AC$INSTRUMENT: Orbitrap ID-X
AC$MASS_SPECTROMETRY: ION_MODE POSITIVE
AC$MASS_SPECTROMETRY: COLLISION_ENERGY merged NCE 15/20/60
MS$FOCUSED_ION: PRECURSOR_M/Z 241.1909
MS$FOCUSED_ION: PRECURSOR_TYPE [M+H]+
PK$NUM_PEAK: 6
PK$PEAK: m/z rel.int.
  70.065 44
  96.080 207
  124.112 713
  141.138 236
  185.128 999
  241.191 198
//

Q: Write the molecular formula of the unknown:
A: C13H24N2O2
Q: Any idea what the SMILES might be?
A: CC(C)(C)OC(=O)N1CCCC12CCCNC2
